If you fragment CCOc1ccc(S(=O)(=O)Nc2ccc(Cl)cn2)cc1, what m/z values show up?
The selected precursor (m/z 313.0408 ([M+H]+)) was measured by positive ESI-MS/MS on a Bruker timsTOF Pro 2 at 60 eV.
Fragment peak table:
HIGH: m/z 77.0386 [C6H5+]	81.0336	91.0546 [C7H7+]	101.0030	109.0287	128.0143	219.0328
MID: m/z 65.0389 [C5H5+]	92.0258	184.0638	190.0292
